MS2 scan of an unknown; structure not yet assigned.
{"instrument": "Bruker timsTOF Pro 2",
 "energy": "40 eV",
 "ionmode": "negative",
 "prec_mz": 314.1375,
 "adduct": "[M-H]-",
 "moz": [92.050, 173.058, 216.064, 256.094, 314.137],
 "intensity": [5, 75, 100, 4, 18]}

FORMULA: C16H20F3NO2
SMILES: O=C(NC1CCCC1CO)c1ccc(CCC(F)(F)F)cc1
NAME: N-[2-(hydroxymethyl)cyclopentyl]-4-(3,3,3-trifluoropropyl)benzamide
